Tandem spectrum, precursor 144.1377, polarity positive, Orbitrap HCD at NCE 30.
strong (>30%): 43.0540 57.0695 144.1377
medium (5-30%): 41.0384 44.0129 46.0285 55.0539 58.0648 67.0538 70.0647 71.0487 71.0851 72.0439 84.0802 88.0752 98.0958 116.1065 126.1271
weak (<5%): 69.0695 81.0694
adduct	[M+H]+
neutral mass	143.1310
formula	C8H17NO
fragments	116.1065 C6H14NO+; 57.0695 C4H9+; 43.0540 C3H7+
neutral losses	C2H4 (ethylene) to 116.1065
groups	amide
smiles	CCCC(CCC)C(N)=O
name	Valpromide
